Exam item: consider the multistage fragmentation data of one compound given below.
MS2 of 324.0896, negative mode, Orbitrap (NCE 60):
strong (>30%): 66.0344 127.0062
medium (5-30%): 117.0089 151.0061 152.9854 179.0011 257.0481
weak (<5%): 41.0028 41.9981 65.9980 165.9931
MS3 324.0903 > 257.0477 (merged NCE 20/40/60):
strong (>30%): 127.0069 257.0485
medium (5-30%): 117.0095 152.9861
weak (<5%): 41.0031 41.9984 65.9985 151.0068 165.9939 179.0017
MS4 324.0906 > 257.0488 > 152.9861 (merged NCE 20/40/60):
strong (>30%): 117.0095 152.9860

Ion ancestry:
C18H15ClN3O- -(C4H5N)-> C14H10ClN2O- -(C8H8)-> C6H2ClN2O-
What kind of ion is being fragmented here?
[M-H]-
What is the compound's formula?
C18H16ClN3O
Write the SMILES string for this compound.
Clc1ccc(NC(=O)C(Cc2ccccc2)n2cccc2)cn1
